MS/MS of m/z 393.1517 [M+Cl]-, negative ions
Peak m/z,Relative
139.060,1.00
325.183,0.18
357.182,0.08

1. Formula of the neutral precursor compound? C19H26N4OS
2. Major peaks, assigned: 139.060 C8H11S-
3. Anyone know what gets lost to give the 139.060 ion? C11H15ClN4O
4. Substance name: 5-methyl-N-[6-(4-methylpiperazin-1-yl)pyridin-3-yl]-4-propylthiophene-2-carboxamide
5. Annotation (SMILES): n1cc(NC(=O)c2cc(CCC)c(C)s2)ccc1N1CCN(C)CC1
6. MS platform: Bruker timsTOF Pro 2
7. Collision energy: 40 eV
8. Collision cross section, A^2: 290.6
